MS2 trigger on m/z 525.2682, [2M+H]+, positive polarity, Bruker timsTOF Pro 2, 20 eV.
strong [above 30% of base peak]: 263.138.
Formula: C14H18N2O3
Rdbe: 7
